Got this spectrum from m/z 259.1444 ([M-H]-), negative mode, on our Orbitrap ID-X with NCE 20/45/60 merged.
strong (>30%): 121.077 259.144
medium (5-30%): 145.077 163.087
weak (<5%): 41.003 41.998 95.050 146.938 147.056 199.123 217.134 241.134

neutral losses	C2H2O (ketene) to 217.134
formula	C15H20N2O2
rdbe	7
groups	amide, benzene ring
smiles	CC(=O)Nc1cccc(NC(=O)C2CC2(C)C)c1C
